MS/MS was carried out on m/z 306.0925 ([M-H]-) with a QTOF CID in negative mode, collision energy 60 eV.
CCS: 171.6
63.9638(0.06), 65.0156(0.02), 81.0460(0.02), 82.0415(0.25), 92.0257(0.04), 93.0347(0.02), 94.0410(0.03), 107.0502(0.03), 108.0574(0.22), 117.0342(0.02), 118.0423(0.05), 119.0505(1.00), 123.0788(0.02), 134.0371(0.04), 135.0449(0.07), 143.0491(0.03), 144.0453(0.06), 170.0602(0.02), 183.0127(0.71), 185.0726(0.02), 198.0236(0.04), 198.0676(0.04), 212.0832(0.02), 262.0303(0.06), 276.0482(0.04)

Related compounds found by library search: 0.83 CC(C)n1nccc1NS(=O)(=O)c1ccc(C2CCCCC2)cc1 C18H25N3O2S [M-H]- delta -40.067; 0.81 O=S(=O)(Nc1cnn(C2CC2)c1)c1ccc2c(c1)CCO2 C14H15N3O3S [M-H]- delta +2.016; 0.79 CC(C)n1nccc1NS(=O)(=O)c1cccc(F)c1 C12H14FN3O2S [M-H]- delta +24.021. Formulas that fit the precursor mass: C11H18FN3O4S (-1.4 ppm), C14H17N3O3S (+2.3 ppm), C9H18ClN7OS (+5.1 ppm), C12H14FN7S (-5.8 ppm), C13H20Cl2FN3 (-6.7 ppm); 45 CHNOPSFCl formulas within 10 ppm. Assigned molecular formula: C14H17N3O3S. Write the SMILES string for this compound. c1(S(=O)(=O)Nc2ccnn2C(C)C)ccc2c(c1)CCO2.
